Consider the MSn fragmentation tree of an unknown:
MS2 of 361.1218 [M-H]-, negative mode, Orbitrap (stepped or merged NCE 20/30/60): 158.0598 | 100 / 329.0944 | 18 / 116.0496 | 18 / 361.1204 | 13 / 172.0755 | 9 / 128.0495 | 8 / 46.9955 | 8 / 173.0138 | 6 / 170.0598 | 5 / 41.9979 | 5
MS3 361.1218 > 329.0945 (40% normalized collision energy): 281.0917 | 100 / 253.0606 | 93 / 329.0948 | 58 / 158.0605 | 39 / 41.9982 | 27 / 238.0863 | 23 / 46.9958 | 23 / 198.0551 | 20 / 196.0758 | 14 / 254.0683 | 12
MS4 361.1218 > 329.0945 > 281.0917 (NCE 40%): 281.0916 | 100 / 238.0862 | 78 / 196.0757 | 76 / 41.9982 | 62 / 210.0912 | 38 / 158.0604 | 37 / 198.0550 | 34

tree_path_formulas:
C18H21N2O4S- -(CH4O)-> C17H17N2O3S- -(CH4S)-> C16H13N2O3-
Provide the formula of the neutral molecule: C18H22N2O4S. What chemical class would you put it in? Organic acids and derivatives > Carboxylic acids and derivatives > Amino acids, peptides, and analogues. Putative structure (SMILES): COC(=O)C(CCSC)NC(=O)Cn1cc(C(C)=O)c2ccccc21.
